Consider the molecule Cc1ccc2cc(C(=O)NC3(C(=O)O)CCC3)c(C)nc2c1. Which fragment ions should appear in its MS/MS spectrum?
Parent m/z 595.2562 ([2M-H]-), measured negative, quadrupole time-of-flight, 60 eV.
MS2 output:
225.1029 (int. 100)
156.0817 (int. 92)
297.1233 (int. 49)
253.1332 (int. 48)
210.0798 (int. 12)
269.0934 (int. 11)
CCS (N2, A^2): 242.9
